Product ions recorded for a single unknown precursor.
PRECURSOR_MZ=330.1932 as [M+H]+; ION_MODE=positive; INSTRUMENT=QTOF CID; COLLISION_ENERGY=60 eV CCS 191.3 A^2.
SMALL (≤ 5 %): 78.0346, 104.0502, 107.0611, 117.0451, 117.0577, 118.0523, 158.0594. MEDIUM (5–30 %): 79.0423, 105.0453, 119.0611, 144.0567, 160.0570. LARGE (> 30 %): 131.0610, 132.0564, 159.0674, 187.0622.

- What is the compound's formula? C17H23N5O2
- Predicted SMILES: C1N(C(=O)Nc2cnn(-c3ccncc3)c2)CCC(OC)C1(C)C
- Title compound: 4-methoxy-3,3-dimethyl-N-[1-(pyridin-4-yl)-1H-pyrazol-4-yl]piperidine-1-carboxamide
